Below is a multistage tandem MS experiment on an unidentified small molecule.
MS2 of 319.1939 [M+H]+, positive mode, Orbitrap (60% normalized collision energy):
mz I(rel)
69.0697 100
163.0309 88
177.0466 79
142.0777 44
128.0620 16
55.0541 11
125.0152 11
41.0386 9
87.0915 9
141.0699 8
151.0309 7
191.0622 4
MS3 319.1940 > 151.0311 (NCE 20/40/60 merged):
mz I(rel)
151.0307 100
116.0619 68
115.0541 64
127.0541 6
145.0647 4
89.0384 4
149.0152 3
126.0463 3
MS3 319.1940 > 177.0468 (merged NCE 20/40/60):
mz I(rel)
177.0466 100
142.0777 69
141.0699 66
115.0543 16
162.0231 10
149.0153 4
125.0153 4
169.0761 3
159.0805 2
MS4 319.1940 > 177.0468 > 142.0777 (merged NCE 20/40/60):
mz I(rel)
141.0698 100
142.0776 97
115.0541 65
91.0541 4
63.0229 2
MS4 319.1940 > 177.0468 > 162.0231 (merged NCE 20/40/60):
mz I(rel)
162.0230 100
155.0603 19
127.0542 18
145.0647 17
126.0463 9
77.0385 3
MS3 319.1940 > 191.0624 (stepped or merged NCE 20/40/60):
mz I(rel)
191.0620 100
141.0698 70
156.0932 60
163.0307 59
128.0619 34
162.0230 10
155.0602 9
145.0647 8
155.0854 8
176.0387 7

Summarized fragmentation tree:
C19H28ClN2+ -(C10H20N2)-> C9H8Cl+
C19H28ClN2+ -(C8H18N2)-> C11H10Cl+ -(Cl)-> C11H10+
C19H28ClN2+ -(C8H18N2)-> C11H10Cl+ -(CH3)-> C10H7Cl+
C19H28ClN2+ -(C7H16N2)-> C12H12Cl+
{"formula": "C19H27ClN2", "smiles": "CC1(C)CCC(CN2CCNCC2)=C(c2ccc(Cl)cc2)C1"}
